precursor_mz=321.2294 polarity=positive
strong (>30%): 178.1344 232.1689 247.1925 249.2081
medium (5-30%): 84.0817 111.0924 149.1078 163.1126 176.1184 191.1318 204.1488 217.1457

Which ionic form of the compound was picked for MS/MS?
[M+H]+
Candidate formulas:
C17H28N4O2 (+2.8 ppm), C12H29ClN8 (+5.5 ppm), C10H25FN10O (+7.6 ppm), C22H28N2 (-9.8 ppm); 12 CHNOPSFCl formulas within 10 ppm
Composition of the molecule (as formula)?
C17H28N4O2
Which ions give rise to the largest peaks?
249.2081 C14H25N4+; 247.1925 C14H23N4+; 204.1488 C12H18N3+; 191.1318 C10H15N4+; 178.1344 C10H16N3+; 176.1184 C10H14N3+; 149.1078 C9H13N2+; 111.0924 C6H11N2+
Which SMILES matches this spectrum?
CCOC(=O)c1nc(N2CCN(CC)CC2)cc(C(C)(C)C)n1
Which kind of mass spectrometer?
Bruker timsTOF Pro 2
Energy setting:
40 eV
Collision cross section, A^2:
187.0
